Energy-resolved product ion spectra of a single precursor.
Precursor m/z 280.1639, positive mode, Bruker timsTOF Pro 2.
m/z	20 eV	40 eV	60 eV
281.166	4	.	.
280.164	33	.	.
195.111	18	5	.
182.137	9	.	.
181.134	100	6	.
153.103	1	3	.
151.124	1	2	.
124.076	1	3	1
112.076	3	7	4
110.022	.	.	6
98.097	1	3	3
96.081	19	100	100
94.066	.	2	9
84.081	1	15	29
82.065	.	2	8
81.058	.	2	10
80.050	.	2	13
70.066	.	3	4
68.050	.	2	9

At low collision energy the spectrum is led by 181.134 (C10H17N2O+); at high energy, 96.081 (C6H10N+) takes over.
ADDUCT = [M+H]+
FORMULA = C12H20F3N3O
SMILES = O=C(CN1CCCC(NCC(F)(F)F)C1)NC1CC1
NAME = N-cyclopropyl-2-{3-[(2,2,2-trifluoroethyl)amino]piperidin-1-yl}acetamide
